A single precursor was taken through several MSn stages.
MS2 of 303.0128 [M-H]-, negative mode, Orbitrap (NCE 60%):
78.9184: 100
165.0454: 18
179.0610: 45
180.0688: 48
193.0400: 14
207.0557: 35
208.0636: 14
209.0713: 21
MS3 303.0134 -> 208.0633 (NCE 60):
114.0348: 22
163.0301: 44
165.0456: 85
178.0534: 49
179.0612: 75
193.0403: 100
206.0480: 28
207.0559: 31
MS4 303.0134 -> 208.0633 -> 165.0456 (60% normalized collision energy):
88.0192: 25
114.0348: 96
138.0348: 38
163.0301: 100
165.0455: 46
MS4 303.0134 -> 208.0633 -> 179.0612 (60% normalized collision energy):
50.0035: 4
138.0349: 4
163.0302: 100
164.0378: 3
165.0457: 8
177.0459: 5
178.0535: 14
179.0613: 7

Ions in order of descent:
C14H12BrN2O- -(CH4Br)-> C13H8N2O- -(C2H3O)-> C11H5N2-
C14H12BrN2O- -(CH4Br)-> C13H8N2O- -(CHO)-> C12H7N2-
MolecularFormula: C14H13BrN2O. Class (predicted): Benzenoids > Benzene and substituted derivatives > Phenylpropanes. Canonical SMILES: CC(C)(C)c1cc(C=C(C#N)C#N)cc(Br)c1O.
